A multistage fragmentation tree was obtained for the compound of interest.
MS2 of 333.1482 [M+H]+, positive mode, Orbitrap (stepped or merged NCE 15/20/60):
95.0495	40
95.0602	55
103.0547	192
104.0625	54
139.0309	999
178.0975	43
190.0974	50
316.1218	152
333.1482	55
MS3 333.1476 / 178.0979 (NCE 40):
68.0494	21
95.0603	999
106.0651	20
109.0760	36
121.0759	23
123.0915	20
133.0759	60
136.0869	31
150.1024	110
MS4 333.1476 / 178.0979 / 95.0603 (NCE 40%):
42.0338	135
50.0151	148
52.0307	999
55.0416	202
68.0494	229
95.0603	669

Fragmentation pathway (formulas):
C17H22ClN4O+, minus C8H10ClN gives C9H12N3O+, minus C4H5NO gives C5H7N2+
{"formula": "C17H21ClN4O", "smiles": "Cc1cc(Cl)ccc1CNC1CCC(=O)NC1c1ccnn1C"}
